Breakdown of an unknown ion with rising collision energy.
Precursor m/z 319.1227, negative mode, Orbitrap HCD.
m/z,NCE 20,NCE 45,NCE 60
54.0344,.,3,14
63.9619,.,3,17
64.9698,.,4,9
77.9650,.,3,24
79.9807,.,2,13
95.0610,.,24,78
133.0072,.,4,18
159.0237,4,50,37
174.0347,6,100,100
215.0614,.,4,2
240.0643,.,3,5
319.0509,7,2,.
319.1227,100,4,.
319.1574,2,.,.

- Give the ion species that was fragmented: [M-H]-
- Major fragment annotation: 159.0237 C5H7N2O2S-, 133.0072 C3H5N2O2S-, 95.0610 C5H7N2-, 79.9807 H2NO2S-, 77.9650 NO2S-, 63.9619 O2S-, 54.0344 C3H4N-
- Best-fit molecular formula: C15H20N4O2S
- Structure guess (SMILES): Cc1nn(C)cc1S(=O)(=O)NCC1Cc2ccccc2CN1
